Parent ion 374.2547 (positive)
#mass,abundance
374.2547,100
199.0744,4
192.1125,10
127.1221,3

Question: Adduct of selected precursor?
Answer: [M+H]+
Question: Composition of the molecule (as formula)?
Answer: C20H31N5O2
Question: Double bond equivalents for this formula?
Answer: 8
Question: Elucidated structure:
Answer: CCN1CCN(CC#CCOC2CCN(c3nccn(C)c3=O)CC2)CC1
Question: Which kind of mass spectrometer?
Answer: Orbitrap ID-X
Question: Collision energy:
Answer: NCE 20%
